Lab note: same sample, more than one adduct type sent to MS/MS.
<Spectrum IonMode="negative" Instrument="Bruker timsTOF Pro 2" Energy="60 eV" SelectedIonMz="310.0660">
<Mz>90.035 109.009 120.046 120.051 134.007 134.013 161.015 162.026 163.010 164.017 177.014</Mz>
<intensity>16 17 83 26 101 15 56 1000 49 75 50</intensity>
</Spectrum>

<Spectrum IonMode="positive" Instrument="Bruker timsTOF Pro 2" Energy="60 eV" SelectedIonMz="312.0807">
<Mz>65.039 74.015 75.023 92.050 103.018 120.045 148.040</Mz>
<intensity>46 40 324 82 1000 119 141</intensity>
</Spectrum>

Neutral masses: 311.0733 from 310.0660 as [M-H]-, 311.0734 from 312.0807 as [M+H]+.
{"formula": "C16H13N3O2S", "fragments": "from the [M-H]- precursor, 177.014 C8H5N2OS-; 162.026 C8H6N2S-; 134.007 C7H4NS-; 120.046 C7H6NO-", "smiles": "Cc1ccc2nc(NC(=O)c3ccc(C(N)=O)cc3)sc2c1", "name": "N1-(6-methyl-1,3-benzothiazol-2-yl)benzene-1,4-dicarboxamide"}
